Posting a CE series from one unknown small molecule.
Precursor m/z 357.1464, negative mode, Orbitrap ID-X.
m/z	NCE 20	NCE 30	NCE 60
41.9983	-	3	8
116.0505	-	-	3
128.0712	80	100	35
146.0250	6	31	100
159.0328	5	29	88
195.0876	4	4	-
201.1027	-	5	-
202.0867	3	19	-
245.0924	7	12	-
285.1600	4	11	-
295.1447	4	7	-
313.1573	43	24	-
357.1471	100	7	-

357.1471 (C19H21N2O5-) dominates at low energy and 146.0250 (C8H4NO2-) at high energy.
- Name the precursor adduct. [M-H]-
- Peak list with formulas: 313.1573 C18H21N2O3-; 285.1600 C17H21N2O2-; 245.0924 C13H13N2O3-; 202.0867 C12H12NO2-; 159.0328 C9H5NO2-; 146.0250 C8H4NO2-; 128.0712 C6H10NO2-
- Formula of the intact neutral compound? C19H22N2O5
- SMILES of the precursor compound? CC(C)C(C(=O)N1CCC(C)(C(=O)O)C1)N1C(=O)c2ccccc2C1=O
